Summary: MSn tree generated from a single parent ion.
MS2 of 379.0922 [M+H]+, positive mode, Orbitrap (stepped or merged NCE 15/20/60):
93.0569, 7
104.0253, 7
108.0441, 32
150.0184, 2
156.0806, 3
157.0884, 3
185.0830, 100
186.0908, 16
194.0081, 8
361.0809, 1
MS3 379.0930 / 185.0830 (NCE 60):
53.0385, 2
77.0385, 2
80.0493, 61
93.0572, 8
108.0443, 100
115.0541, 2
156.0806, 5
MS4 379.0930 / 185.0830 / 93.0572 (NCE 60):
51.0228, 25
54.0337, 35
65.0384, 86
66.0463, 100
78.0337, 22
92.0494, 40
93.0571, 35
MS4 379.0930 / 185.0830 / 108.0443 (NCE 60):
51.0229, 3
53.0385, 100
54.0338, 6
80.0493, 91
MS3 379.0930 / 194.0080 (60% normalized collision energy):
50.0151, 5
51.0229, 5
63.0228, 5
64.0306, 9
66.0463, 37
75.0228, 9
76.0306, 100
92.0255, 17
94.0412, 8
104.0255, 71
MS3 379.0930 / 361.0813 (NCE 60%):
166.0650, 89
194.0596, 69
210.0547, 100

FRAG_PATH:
C20H15N2O6+, minus C8H4NO5 gives C12H11NO+, minus C6H4O gives C6H7N+
C20H15N2O6+, minus C8H4NO5 gives C12H11NO+, minus C6H5 gives C6H6NO+
C20H15N2O6+, minus C12H11NO gives C8H4NO5+
C20H15N2O6+, minus H2O gives C20H13N2O5+
Assigned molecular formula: C20H14N2O6. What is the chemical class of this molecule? Benzenoids > Benzene and substituted derivatives > Anilides. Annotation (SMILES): O=C(Nc1ccc(Oc2ccccc2)cc1)c1cccc([N+](=O)[O-])c1C(=O)O.
